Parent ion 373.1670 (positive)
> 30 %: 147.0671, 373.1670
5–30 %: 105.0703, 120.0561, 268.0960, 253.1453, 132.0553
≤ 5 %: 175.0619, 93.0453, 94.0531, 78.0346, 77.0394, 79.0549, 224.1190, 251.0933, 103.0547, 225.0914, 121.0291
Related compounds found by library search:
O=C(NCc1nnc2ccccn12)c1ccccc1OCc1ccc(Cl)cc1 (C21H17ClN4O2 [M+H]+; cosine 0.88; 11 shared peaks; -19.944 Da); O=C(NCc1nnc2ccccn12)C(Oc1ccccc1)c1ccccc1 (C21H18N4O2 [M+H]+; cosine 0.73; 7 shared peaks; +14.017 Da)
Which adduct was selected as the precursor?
[M+H]+
Anyone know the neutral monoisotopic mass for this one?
372.1586
Formula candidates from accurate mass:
C16H26Cl2N6 (+0.3 ppm), C16H25ClF4N2O (+1.5 ppm), C22H20N4O2 (+2.9 ppm); 82 CHNOPSFCl formulas within 10 ppm
Suggest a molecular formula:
C22H20N4O2
Which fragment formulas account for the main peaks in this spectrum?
268.0960 C14H12N4O2+, 175.0619 C8H7N4O+, 147.0671 C7H7N4+, 132.0553 C7H6N3+, 120.0561 C6H6N3+, 105.0703 C8H9+
Which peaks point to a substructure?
77.0394 = phenyl
Propose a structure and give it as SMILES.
c1cc(C)cc(COc2ccccc2C(=O)NCc2nnc3ccccn23)c1
Instrument:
Bruker timsTOF Pro 2
Collision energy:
20/40/60 eV combined
Collision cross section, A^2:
189.7
